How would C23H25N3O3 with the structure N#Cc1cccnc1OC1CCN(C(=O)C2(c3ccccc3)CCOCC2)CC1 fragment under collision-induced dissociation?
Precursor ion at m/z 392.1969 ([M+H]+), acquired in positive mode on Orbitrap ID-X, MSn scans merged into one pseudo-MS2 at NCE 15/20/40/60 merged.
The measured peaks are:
161.0962  100 = C11H13O+
272.1646  88 = C17H22NO2+
158.0965  64 = C11H12N+
91.0542  52 = C7H7+
230.1177  41 = C14H16NO2+
131.0856  37 = C10H11+
143.0856  23 = C11H11+
117.0699  22 = C9H9+
105.0698  20 = C8H9+
103.0542  16 = C8H7+
128.0621  14 = C10H8+
242.1541  9 = C16H20NO+
65.0385  8 = C5H5+
129.0699  7 = C10H9+
143.0730  7 = C10H9N+
160.1122  7 = C11H14N+
115.0542  6 = C9H7+
83.0490  4 = C5H7O+
392.1966  4 = C23H26N3O3+
77.0385  4 = C6H5+
